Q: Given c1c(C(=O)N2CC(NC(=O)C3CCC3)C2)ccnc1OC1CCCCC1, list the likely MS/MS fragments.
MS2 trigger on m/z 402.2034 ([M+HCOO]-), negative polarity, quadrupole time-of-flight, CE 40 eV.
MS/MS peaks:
(98.0606,1000)
(245.1294,716)
(176.1083,367)
(356.1974,185)
(124.0775,97)
(93.0211,47)
(219.1147,45)
Collision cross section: 205.5
